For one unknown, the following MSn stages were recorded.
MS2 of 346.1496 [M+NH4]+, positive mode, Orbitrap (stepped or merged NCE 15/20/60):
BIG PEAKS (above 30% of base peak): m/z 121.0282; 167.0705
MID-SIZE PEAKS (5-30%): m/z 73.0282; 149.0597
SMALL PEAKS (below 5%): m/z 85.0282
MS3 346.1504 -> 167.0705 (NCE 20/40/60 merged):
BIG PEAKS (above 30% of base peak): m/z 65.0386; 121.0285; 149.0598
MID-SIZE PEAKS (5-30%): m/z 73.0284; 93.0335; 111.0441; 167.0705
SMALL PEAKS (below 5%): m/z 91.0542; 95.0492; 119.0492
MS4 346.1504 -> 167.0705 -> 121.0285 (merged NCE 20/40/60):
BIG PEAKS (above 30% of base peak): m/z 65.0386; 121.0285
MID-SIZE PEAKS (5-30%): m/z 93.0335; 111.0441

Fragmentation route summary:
C15H24NO8+ -(C6H13NO5)-> C9H11O3+ -(C2H6O)-> C7H5O2+
Question: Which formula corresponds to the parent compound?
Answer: C15H20O8
Question: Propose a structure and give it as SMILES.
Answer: O=C(CCOC1OC(CO)C(O)C(O)C1O)c1ccc(O)cc1
Question: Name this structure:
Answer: 1-(4-hydroxyphenyl)-3-[(2R,3R,4S,5S,6R)-3,4,5-trihydroxy-6-(hydroxymethyl)oxan-2-yl]oxypropan-1-one
